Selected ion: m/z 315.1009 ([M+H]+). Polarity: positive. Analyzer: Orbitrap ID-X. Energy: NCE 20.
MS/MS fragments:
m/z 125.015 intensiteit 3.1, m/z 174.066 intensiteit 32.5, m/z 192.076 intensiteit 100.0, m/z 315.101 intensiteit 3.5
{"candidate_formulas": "C16H15ClN4O (+0.6 ppm), C12H24FO2PS2 (-1.0 ppm), C15H19ClO5 (+4.8 ppm); 29 CHNOPSFCl formulas within 5 ppm", "formula": "C16H15ClN4O", "fragments": "174.066 C9H8N3O+; 125.015 C7H6Cl+", "smiles": "Cc1cc(C)n2ncc(C(=O)NCc3ccc(Cl)cc3)c2n1"}
